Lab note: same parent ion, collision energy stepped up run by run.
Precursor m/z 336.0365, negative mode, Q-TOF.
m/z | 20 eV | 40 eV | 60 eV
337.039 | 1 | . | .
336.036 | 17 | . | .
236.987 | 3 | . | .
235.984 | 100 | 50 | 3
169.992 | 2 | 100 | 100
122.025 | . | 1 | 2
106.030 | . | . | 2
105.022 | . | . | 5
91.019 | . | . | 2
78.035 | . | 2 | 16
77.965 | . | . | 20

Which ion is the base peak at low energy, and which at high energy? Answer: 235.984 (C7H4F2NO4S-) and 169.992 (C6H4NO3S-), respectively.
Adduct: [M-H]-
Fragments: 235.984 C7H4F2NO4S-, 169.992 C6H4NO3S-, 78.035 C5H4N-, 77.965 NO2S-
Formula: C12H13F2NO6S
Smiles: CC(C)(CC(=O)O)NS(=O)(=O)c1ccc2c(c1)OC(F)(F)O2
